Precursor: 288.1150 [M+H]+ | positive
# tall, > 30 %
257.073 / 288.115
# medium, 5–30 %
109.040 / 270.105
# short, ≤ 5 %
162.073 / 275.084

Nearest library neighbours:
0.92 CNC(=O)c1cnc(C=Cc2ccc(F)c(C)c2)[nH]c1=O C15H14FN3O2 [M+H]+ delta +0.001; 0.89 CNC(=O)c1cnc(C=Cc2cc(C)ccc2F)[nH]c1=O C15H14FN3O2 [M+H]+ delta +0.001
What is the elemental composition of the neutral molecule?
C15H14FN3O2
MS2 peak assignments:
270.105 C15H13FN3O+; 257.073 C14H10FN2O2+
Calculate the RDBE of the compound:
10
Please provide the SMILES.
CNC(=O)c1cnc(C=Cc2ccc(C)c(F)c2)[nH]c1=O
Instrument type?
Bruker timsTOF Pro 2
Energy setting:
20 eV
CCS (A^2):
171.6
